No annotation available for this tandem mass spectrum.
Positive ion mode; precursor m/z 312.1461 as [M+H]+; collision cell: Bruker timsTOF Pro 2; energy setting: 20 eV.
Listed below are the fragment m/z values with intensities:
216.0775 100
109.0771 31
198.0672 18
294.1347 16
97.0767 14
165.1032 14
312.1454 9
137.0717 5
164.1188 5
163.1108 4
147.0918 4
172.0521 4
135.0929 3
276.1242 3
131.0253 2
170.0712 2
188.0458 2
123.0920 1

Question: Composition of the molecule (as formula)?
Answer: C16H17N5O2
Question: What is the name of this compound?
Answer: 5-cyano-N-[(2R,3S)-2-(1,5-dimethyl-1H-pyrazol-4-yl)oxolan-3-yl]pyridine-2-carboxamide
Question: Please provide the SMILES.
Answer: C1(NC(=O)c2ccc(C#N)cn2)CCOC1c1cnn(C)c1C
